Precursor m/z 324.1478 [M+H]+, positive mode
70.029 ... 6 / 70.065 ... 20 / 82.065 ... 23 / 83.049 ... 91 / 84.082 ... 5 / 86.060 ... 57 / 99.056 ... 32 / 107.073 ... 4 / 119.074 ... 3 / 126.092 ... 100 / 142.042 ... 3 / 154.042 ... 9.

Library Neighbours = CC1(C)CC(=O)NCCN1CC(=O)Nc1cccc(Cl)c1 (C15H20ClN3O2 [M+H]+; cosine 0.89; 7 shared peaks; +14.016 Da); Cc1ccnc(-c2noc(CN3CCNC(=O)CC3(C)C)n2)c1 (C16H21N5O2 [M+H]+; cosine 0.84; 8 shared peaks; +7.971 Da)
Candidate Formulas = C16H22ClN3O2 (+1.5 ppm), C15H22N3O3P (+2.0 ppm), C10H22F4N3O2P (+6.0 ppm), C14H21ClF3N3 (+9.0 ppm); 36 CHNOPSFCl formulas within 10 ppm
Formula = C16H22ClN3O2
Precursor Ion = C16H23ClN3O2+
Fragments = 126.092 C7H12NO+; 99.056 C4H7N2O+; 86.060 C4H8NO+; 83.049 C5H7O+; 82.065 C5H8N+
Groups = amide; lactam; tertiary amine; benzene ring; aryl chloride
Smiles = Cc1cc(Cl)ccc1NC(=O)CN1CCNC(=O)CC1(C)C
Instrument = Bruker timsTOF Pro 2
Collision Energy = 60 eV
Ccs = 179.3
